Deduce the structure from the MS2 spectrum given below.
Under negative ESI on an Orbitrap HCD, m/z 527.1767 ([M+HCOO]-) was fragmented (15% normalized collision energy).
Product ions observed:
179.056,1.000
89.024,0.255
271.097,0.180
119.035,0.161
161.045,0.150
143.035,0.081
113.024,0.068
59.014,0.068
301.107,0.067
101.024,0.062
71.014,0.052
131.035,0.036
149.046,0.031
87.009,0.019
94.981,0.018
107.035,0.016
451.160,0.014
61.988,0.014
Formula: C23H30O11
Smiles: COc1cc(C(CO)C(OC2OC(CO)C(O)C(O)C2O)c2ccc(O)c(OC)c2)ccc1O
